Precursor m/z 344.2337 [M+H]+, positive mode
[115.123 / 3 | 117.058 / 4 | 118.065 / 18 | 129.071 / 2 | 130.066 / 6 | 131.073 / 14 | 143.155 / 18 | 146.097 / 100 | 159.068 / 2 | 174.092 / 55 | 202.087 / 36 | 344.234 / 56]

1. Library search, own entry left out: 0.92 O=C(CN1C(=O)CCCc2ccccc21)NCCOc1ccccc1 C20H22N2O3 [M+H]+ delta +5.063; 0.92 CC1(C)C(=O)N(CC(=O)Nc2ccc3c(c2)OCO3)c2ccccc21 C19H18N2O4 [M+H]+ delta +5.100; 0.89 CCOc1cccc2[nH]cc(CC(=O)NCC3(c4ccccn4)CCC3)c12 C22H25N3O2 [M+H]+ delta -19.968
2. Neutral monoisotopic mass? 343.2260
3. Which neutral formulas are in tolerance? C20H29N3O2 (+1.3 ppm), C14H31F2N3O4 (-5.4 ppm), C15H27F2N7 (-9.3 ppm); 21 CHNOPSFCl formulas within 10 ppm
4. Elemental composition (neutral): C20H29N3O2
5. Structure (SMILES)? CCN(CC)C1CCN(C(=O)CN2C(=O)CCCc3ccccc32)C1
6. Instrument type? Bruker timsTOF Pro 2
7. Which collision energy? stepped 20/40/60 eV
8. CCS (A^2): 179.1
